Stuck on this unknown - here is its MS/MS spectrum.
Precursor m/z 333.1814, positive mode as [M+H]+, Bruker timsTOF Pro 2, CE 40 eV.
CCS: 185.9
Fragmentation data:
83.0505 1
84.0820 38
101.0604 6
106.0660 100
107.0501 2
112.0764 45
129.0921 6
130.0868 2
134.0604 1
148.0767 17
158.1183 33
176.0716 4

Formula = C18H24N2O4
Smiles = CCOC(=O)C1CCCN(C(=O)Cc2ccc(NC(C)=O)cc2)C1
